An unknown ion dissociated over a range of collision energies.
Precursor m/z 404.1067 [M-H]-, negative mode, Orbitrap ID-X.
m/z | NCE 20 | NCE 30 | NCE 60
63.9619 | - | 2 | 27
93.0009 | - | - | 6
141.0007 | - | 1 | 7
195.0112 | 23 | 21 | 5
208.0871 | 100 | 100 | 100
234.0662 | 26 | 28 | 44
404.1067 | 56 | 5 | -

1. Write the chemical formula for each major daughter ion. 234.0662 C14H8N3O-, 208.0871 C13H10N3-, 195.0112 C9H7O3S-, 63.9619 O2S-
2. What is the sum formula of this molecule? C22H19N3O3S
3. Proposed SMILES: CCS(=O)(=O)c1ccccc1C(=O)Nc1ccccc1-c1nc2ccccc2[nH]1
